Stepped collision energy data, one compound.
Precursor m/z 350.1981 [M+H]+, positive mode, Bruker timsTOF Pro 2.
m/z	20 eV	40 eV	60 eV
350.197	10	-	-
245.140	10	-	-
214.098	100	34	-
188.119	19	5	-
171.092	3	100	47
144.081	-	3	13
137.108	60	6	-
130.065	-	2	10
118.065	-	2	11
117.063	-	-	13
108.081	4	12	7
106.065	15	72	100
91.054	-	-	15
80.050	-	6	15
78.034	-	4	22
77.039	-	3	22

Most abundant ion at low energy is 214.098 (C12H12N3O+); at high energy it is 106.065 (C7H8N+).
Peak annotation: 214.098 C12H12N3O+; 188.119 C11H14N3+; 171.092 C11H11N2+; 137.108 C8H13N2+; 118.065 C8H8N+; 108.081 C7H10N+; 106.065 C7H8N+; 91.054 C7H7+. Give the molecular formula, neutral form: C20H23N5O. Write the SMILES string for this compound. C(=O)(NCCc1ccn(-c2ccccc2)n1)N(C)C(C)c1cccnc1.
